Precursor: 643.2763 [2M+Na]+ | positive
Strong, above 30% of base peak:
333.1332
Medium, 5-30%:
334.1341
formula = C17H18N4O2
precursor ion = C34H36N8NaO4+
fragments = 333.1332 C17H18N4NaO2+
instrument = Bruker timsTOF Pro 2
collision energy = stepped 20/40/60 eV
ccs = 236.8
